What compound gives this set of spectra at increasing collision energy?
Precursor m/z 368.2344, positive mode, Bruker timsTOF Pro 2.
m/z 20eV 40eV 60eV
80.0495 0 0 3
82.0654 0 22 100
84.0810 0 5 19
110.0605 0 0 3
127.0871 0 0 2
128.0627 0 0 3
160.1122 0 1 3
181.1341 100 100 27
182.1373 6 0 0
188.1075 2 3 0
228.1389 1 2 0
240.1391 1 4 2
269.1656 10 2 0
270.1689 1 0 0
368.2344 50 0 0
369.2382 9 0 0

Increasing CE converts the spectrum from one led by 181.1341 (C10H17N2O+) to one led by 82.0654 (C5H8N+).
Give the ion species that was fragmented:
[M+H]+
Assign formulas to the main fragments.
181.1341 C10H17N2O+, 84.0810 C5H10N+, 82.0654 C5H8N+
Elemental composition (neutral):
C22H29N3O2
Structure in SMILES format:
n1c(C2CCCN2CC(=O)NCC2CC2)oc(C(C)C)c1-c1ccccc1
